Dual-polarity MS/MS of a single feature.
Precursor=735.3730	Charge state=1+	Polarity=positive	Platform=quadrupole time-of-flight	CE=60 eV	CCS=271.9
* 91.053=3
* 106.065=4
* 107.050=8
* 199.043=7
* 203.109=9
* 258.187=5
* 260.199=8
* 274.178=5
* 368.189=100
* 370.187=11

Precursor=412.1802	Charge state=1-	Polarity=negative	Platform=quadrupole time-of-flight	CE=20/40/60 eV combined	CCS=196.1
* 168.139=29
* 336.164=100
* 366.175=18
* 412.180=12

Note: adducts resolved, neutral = 367.1829 from 735.3730 as [2M+H]+; 367.1820 from 412.1802 as [M+HCOO]-.
Question: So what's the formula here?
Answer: C19H29NO4S
Question: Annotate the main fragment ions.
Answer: from the [M+HCOO]- precursor, 366.175 C19H28NO4S-; 336.164 C18H26NO3S-; 168.139 C10H18NO-
Question: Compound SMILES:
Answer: O=C(CC(C)C1CCCCC1)NCc1ccc(S(=O)(=O)CCO)cc1
